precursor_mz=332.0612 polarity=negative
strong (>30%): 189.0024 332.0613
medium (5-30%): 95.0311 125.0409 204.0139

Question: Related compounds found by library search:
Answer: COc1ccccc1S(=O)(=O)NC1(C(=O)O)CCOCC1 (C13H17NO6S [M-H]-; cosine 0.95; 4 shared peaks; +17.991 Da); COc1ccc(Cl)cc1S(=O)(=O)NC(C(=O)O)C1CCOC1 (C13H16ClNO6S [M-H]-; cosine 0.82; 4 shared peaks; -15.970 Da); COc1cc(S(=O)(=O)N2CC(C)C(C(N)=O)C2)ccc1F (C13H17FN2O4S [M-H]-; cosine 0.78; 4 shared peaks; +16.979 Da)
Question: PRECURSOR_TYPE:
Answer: [M-H]-
Question: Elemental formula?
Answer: C13H16FNO6S
Question: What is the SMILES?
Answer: O1CCC(C(NS(=O)(=O)c2cc(F)ccc2OC)C(=O)O)C1
Question: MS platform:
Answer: Bruker timsTOF Pro 2
Question: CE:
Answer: 20 eV
Question: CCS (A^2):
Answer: 168.0
